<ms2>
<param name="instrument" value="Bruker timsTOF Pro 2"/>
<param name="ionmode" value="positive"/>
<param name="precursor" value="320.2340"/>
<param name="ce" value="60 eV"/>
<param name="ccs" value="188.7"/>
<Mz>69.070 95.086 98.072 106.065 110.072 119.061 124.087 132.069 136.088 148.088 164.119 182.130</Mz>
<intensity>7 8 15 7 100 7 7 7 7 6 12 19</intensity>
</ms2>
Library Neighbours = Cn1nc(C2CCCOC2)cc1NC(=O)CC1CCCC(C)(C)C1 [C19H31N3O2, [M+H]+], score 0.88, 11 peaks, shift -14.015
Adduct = [M+H]+
Candidate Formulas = C18H29N3O2 (+2.3 ppm), C16H34NO3P (-2.8 ppm), C13H30ClN7 (+5.0 ppm), C15H33N3O2S (-8.2 ppm); 10 CHNOPSFCl formulas within 10 ppm
Formula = C18H29N3O2
Smiles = CC1CCCC(CC(=O)Nc2cc(C3CCCOC3)nn2C)C1
Name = N-[1-methyl-3-(oxan-3-yl)-1H-pyrazol-5-yl]-2-(3-methylcyclohexyl)acetamide
